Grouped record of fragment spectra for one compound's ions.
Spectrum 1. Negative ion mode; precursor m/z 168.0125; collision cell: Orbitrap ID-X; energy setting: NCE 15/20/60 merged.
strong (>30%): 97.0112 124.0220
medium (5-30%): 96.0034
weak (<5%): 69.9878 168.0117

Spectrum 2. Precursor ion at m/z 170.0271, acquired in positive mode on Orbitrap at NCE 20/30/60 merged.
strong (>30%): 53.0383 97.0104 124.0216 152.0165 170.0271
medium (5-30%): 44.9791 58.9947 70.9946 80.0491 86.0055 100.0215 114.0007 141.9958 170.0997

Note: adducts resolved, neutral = 169.0198 from 168.0125 as [M-H]-, 169.0198 from 170.0271 as [M+H]+.
formula	C7H7NO2S
fragments	from the [M+H]+ precursor, 152.0165 C7H6NOS+, 141.9958 C5H4NO2S+, 124.0216 C6H6NS+, 100.0215 C4H6NS+, 86.0055 C3H4NS+
smiles	O=C(O)c1scnc1C1CC1
